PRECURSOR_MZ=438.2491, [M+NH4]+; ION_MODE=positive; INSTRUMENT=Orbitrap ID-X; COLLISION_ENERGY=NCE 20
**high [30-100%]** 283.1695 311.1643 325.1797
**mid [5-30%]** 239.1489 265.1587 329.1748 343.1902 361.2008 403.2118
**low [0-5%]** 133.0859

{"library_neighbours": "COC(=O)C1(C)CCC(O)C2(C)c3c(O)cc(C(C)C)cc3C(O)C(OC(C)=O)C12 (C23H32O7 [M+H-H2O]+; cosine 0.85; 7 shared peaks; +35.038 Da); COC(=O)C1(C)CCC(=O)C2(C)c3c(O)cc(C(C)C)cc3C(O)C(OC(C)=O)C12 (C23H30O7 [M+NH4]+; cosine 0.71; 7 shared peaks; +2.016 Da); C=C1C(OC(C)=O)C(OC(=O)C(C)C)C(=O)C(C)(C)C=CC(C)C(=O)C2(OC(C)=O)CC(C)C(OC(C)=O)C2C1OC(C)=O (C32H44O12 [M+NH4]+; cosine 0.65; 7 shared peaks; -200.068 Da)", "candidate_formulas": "C16H32N6O5S (-0.5 ppm), C23H32O7 (+1.1 ppm), C17H33F4N2O3P (-2.9 ppm), C17H34ClN6O2P (-4.0 ppm), C15H35F2N4O3PS (+4.1 ppm); 55 CHNOPSFCl formulas within 5 ppm", "formula": "C23H32O7", "smiles": "C12(C)c3cc(O)c(C(C)C)cc3C(O)C(OC(C)=O)C1C(C)(C(=O)OC)CCC2O"}
